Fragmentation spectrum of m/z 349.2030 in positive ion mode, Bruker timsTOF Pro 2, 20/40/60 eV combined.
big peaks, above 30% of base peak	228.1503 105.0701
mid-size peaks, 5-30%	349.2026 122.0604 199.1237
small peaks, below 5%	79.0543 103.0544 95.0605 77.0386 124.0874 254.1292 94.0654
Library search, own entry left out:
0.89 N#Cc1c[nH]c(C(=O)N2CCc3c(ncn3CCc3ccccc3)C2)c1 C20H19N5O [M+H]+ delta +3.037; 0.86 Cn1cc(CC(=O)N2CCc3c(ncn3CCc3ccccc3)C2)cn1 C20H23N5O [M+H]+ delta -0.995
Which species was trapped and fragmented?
[M+H]+
Identify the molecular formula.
C21H24N4O
MS2 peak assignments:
228.1503 C14H18N3+; 199.1237 C13H15N2+; 122.0604 C7H8NO+; 105.0701 C8H9+; 103.0544 C8H7+; 95.0605 C5H7N2+; 79.0543 C6H7+; 77.0386 C6H5+
Indicative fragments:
77.0386 = phenyl
Structure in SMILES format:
Cc1cc(C)c(C(=O)N2CCc3c(ncn3CCc3ccccc3)C2)[nH]1
